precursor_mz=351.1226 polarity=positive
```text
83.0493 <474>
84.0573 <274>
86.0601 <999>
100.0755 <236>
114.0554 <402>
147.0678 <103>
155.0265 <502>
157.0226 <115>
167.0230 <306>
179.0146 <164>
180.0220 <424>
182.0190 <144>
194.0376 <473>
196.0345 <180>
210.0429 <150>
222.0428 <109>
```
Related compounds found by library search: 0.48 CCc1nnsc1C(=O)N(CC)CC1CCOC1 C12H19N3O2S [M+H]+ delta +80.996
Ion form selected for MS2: [M+H]+
Molecular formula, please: C16H19ClN4O3
Key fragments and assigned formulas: 114.0554 C5H8NO2+, 86.0601 C4H8NO+, 83.0493 C5H7O+
Write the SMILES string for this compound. COc1cc(-c2cn(CC(=O)NC3CCOCC3)nn2)ccc1Cl
Proper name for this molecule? 2-[4-(4-chloro-3-methoxyphenyl)-1H-1,2,3-triazol-1-yl]-N-(oxan-4-yl)acetamide
Instrument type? Bruker timsTOF Pro 2
Which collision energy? 40 eV
Collision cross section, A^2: 193.8
